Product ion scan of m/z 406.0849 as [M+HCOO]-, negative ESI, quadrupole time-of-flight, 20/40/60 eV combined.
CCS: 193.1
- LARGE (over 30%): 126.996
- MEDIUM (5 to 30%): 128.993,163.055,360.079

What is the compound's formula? C14H20ClN3O4S
Resolved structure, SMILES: C1CN(C(=O)NCCOc2cccc(Cl)c2)CCN1S(C)(=O)=O
